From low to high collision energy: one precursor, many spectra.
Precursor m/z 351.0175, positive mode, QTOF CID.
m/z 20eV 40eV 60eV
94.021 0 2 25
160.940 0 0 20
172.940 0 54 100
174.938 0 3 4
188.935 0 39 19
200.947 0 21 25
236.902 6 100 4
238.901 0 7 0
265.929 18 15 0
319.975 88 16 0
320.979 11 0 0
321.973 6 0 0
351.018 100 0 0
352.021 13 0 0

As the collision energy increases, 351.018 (C12H17BrFN2O2S+) gives way to 172.940 (C6H3BrF+) as the dominant ion.
Q: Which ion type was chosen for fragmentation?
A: [M+H]+
Q: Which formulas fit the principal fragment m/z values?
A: 319.975 C11H12BrFNO2S+; 265.929 C7H6BrFNO2S+; 236.902 C6H3BrFO2S+; 172.940 C6H3BrF+; 94.021 C6H3F+
Q: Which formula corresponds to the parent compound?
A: C12H16BrFN2O2S
Q: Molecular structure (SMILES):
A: C1(NC)CCCN(S(=O)(=O)c2ccc(F)cc2Br)C1
